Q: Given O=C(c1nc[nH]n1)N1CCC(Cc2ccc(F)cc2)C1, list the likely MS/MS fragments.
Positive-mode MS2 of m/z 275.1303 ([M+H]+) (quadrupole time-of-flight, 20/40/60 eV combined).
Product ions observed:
69.0090=6
83.0297=4
96.0197=52
109.0452=37
125.0464=6
135.0610=7
163.0922=4
275.1311=100
